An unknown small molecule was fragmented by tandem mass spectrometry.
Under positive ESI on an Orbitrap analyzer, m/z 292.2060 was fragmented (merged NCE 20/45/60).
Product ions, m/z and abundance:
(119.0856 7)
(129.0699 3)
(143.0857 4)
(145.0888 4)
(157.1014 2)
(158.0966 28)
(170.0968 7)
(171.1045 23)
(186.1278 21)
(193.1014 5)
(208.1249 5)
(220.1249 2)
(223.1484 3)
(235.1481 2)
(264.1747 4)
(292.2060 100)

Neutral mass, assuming [M+H-H2O]+: 292.2060 + 17.0033 = 309.2093 Da.
5 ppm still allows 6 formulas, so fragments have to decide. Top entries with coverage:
C21H27NO +0.1 ppm, 100%
C11H25F2N7O +1.4 ppm, 61%
C18H28FNO2 -3.6 ppm, 77%
Formula C21H27NO matches the most product ion signal (+0.1 ppm, 9 rings plus double bonds).
Fragment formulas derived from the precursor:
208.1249 C16H16+, loss of C5H10N
193.1014 C15H13+, loss of C6H13N
186.1278 C13H16N+, loss of C8H10
171.1045 C12H13N+, loss of C9H13
170.0968 C12H12N+, loss of C9H14
158.0966 C11H12N+, loss of C10H14
145.0888 C10H11N+, loss of C11H15
143.0857 C11H11+, loss of C10H15N
119.0856 C9H11+, loss of C12H15N
Hence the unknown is Cc1cc(C)cc(C(O)(c2cc(C)cc(C)c2)C2CCCN2)c1, corresponding to C21H27NO.
Isomers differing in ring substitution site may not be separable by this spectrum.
